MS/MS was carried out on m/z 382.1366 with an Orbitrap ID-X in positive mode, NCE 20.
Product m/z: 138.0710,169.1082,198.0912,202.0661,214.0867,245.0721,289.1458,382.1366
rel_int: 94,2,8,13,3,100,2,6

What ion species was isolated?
[M+H-H2O]+
Neutral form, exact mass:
399.1394
Deduce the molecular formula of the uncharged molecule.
C21H19F2N3O3
From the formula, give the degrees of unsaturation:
13
SMILES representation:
O=C(NCc1ccc(Oc2cccnc2)c(F)c1)NCC(O)c1ccc(F)cc1
